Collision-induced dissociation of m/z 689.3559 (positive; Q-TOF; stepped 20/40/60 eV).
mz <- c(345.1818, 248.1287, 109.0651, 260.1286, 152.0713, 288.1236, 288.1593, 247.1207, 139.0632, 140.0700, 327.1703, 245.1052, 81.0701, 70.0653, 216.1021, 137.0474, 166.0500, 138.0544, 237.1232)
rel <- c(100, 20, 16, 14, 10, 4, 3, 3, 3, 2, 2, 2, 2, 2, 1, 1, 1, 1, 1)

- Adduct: [2M+H]+
- what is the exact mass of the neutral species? 344.1736
- Give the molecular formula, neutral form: C19H24N2O4
- Assigned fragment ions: 345.1818 C19H25N2O4+, 288.1236 C16H18NO4+, 260.1286 C15H18NO3+, 248.1287 C14H18NO3+, 152.0713 C8H10NO2+, 109.0651 C7H9O+
- Canonical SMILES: COc1ccc(NC(=O)C2C3CCCC32)cc1OCC(=O)NC1CC1
